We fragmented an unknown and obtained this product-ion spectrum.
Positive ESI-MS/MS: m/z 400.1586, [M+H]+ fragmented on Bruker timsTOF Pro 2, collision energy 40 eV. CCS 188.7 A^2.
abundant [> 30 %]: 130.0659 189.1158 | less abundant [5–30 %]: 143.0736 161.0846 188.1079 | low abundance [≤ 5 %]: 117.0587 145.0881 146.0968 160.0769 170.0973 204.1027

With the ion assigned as [M+H]+, the free molecule has mass 400.1586 - 1.0073 = 399.1513.
Note: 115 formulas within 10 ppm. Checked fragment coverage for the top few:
C15H25N7O2S2 +0.5 ppm, 100%
C17H20F3N5O3 -1.3 ppm, 100%
C22H25NO4S +2.2 ppm, 100%
C14H21N7O7 +2.7 ppm, 100%
Fragment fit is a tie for C22H25NO4S and C14H21N7O7. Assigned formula C22H25NO4S (+2.2 ppm, RDBE 11).
So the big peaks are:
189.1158 C12H15NO+, loss of C10H11O3S
188.1079 C12H14NO+, loss of C10H12O3S
170.0973 C12H12N+, loss of C10H14O4S
161.0846 C10H11NO+, loss of C12H15O3S
143.0736 C10H9N+, loss of C12H17O4S
130.0659 C9H8N+, loss of C13H18O4S
117.0587 C8H7N+, loss of C14H19O4S
Possible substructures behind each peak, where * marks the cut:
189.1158 *N1CC2(CCOCC2)c2ccccc21
188.1079 *N1CC2(CCOCC2)c2ccccc21
Record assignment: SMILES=CC1(C)Cc2cccc(S(=O)(=O)N3CC4(CCOCC4)c4ccccc43)c2O1; formula=C22H25NO4S
